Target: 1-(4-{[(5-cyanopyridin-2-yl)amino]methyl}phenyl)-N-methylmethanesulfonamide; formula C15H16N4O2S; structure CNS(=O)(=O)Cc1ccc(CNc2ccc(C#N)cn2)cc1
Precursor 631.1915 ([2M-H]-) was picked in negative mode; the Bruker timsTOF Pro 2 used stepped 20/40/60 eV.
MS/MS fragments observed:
mz = 93.996; 118.042; 220.093; 315.092
INTENSITY = 8; 4; 3; 100
Collision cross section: 245.4
